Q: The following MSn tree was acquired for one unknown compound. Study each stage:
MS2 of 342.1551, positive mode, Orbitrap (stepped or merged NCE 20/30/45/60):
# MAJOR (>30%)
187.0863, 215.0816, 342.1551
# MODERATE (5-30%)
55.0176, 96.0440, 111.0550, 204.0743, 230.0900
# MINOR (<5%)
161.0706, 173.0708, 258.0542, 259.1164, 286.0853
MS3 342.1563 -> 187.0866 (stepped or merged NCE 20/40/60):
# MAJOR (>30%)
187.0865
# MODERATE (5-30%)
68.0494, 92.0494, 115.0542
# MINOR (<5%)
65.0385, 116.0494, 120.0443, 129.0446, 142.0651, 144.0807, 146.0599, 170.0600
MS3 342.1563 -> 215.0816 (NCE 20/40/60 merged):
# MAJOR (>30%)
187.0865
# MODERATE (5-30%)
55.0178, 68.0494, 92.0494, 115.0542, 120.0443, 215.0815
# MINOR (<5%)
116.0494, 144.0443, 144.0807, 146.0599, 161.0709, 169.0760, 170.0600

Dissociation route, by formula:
C17H20N5O3+ -(C6H9N3O2)-> C11H11N2O+
C17H20N5O3+ -(C5H9N3O)-> C12H11N2O2+
Question: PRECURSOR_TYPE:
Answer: [M+H]+
Question: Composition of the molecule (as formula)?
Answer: C17H19N5O3
Question: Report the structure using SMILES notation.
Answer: Cc1noc(CCNC(=O)CCCc2nc(=O)c3ccccc3[nH]2)n1
